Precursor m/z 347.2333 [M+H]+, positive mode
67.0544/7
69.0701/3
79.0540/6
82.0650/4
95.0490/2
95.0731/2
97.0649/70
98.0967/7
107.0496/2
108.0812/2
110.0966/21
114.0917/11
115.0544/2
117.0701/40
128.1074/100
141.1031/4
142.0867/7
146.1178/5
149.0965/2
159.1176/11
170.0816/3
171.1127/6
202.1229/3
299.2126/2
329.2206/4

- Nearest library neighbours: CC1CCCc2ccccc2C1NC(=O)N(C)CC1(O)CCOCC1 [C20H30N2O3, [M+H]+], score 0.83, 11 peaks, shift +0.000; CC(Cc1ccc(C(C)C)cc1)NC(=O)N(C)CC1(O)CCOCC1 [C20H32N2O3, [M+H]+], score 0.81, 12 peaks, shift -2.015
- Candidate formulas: C20H30N2O3 (+1.1 ppm), C18H32F2N2S (+1.7 ppm), C10H28F2N8O3 (+2.3 ppm), C15H31ClN6O (+3.6 ppm), C13H27FN8O2 (+5.6 ppm); 18 CHNOPSFCl formulas within 10 ppm
- Molecular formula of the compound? C20H30N2O3
- Note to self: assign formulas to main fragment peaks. 159.1176 C12H15+, 142.0867 C7H12NO2+, 128.1074 C7H14NO+, 117.0701 C9H9+, 114.0917 C6H12NO+, 110.0966 C7H12N+, 98.0967 C6H12N+, 97.0649 C6H9O+
- SMILES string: CN(CC1(O)CCOCC1)C(=O)NCC1(C)CCCc2ccccc21
- Instrument: Bruker timsTOF Pro 2
- Collision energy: 40 eV
- CCS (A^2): 184.5
